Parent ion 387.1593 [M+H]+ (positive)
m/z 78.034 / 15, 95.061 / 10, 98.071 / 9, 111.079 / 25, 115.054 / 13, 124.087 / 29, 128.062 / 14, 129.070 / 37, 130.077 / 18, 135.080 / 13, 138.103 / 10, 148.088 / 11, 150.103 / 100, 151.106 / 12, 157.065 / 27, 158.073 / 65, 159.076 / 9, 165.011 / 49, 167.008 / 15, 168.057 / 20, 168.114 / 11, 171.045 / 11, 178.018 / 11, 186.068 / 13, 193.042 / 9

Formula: C20H23ClN4O2
Precursor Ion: C20H24ClN4O2+
Groups: amide, benzene ring, aryl chloride
Smiles: CCc1nc2n(n1)CC(NC(=O)C1CC13CCOc1ccc(Cl)cc13)CC2
Instrument: Bruker timsTOF Pro 2
Collision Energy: 60 eV
Ccs: 200.4
